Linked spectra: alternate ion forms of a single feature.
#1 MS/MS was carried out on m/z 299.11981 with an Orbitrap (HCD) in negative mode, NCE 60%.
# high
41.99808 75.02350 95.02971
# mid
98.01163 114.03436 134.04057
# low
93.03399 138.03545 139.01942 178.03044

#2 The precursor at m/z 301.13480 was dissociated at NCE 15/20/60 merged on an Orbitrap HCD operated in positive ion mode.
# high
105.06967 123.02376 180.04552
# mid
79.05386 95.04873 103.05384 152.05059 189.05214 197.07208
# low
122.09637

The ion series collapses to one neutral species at 300.1271 from 299.11981 as [M-H]-, 300.1275 from 301.13480 as [M+H]+.
Formula	C17H17FN2O2
Fragments	from the [M+H]+ precursor, 180.04552 C9H7FNO2+; 152.05059 C8H7FNO+; 123.02376 C7H4FO+; 105.06967 C8H9+; 79.05386 C6H7+
Smiles	CC(NC(=O)CNC(=O)c1cccc(F)c1)c1ccccc1
